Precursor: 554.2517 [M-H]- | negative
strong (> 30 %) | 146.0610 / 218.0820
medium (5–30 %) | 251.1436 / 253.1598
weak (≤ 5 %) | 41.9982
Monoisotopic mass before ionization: 555.2596. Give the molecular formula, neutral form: C32H36F3NO4. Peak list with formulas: 253.1598 C18H21O-, 251.1436 C18H19O-, 218.0820 C12H12NO3-, 146.0610 C9H8NO-, 41.9982 CNO-. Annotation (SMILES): Cc1cc(OC(CCC(F)(F)F)c2ccc(C(=O)NCCC(=O)O)cc2)cc(C)c1-c1ccc(C(C)(C)C)cc1. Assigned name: Adomeglivant. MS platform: Orbitrap ID-X. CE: 60% (normalized).
